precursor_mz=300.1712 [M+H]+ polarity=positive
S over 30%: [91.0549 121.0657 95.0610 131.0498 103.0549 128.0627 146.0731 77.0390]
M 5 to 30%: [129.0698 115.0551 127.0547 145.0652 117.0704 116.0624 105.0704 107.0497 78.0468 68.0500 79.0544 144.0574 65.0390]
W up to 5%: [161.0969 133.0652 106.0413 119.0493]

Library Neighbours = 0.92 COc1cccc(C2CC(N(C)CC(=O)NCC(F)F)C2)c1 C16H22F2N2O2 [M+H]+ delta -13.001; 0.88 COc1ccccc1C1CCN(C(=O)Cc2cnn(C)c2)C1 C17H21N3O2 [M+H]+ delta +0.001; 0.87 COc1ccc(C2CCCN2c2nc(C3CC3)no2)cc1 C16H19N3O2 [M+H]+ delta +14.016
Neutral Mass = 299.1634
Formula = C17H21N3O2
Groups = amide; methoxy; benzene ring; pyrrolidine; pyrazole
Smiles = COc1ccc(C2CCCN2C(=O)Cn2cc(C)cn2)cc1
Name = 1-[2-(4-methoxyphenyl)pyrrolidin-1-yl]-2-(4-methyl-1H-pyrazol-1-yl)ethan-1-one
Instrument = Bruker timsTOF Pro 2
Collision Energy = 60 eV
Ccs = 170.2
